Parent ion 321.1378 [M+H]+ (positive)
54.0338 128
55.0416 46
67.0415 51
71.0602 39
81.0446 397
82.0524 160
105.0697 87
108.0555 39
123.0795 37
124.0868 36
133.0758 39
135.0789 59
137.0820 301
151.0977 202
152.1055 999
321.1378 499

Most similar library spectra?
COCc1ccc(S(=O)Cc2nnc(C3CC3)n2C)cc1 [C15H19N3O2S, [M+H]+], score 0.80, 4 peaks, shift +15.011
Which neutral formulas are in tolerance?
C15H20N4O2S (-0.5 ppm), C15H26ClO3P (-0.9 ppm), C12H18F2N4O4 (+2.8 ppm); 24 CHNOPSFCl formulas within 5 ppm
What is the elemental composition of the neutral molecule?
C15H20N4O2S
What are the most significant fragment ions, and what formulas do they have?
152.1055 C7H12N4+, 137.0820 C6H9N4+, 81.0446 C4H5N2+
Groups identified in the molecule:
sulfonamide; benzene ring; pyrimidine
Which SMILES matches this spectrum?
Cc1ccc(S(=O)(=O)NCc2ccnc(N(C)C)n2)cc1C
MS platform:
Orbitrap ID-X, MSn scans merged into one pseudo-MS2
Energy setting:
stepped or merged NCE 20/30/40/60
